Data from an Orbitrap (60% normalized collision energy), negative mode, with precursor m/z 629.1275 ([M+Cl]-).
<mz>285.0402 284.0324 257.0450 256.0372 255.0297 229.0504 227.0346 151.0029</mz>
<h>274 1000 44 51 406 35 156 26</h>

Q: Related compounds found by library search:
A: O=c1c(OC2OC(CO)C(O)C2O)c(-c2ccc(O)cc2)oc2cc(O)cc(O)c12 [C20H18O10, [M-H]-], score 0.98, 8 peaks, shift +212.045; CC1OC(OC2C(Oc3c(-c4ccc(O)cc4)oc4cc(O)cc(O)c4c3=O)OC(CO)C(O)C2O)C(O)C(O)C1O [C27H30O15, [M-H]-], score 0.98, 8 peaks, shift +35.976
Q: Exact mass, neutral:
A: 594.1585
Q: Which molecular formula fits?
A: C27H30O15
Q: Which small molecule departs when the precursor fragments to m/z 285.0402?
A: C12H21ClO9
Q: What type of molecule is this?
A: Flavonoid glycosides
Q: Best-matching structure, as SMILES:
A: CC1OC(OCC2OC(Oc3c(-c4ccc(O)cc4)oc4cc(O)cc(O)c4c3=O)C(O)C(O)C2O)C(O)C(O)C1O
Q: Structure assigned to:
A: Kaempferol 3-robinobioside
Q: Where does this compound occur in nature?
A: Ginkgo biloba, Camellia sinensis and others
